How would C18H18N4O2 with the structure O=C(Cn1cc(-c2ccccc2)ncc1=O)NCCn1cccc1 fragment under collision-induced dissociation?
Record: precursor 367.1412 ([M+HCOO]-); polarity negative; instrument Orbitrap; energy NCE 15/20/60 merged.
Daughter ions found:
41.9980=0.11 "CNO-"
44.9976=0.05
157.0525=0.71
158.0602=0.26
185.0709=0.97
321.1347=1.00 "C18H17N4O2-"
